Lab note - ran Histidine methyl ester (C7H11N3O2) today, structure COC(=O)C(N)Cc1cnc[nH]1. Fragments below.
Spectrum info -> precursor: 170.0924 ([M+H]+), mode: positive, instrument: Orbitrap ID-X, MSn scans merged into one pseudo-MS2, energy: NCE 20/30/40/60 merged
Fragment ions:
54.034,5|56.049,41|66.034,5|81.045,8|82.052,10|83.060,45|93.045,24|110.071,100|170.092,11
